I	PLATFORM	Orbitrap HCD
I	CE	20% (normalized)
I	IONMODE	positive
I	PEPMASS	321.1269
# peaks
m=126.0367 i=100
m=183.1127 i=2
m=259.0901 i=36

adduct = [M+H]+
neutral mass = 320.1195
candidate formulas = C16H20N2O3S (+0.5 ppm), C15H22ClFO4 (+1.7 ppm), C13H21FN2O4S (-3.1 ppm); 29 CHNOPSFCl formulas within 5 ppm
formula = C16H20N2O3S
precursor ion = C16H21N2O3S+
smiles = OCCOC(CNC(=O)Nc1ccccc1C)c1cccs1
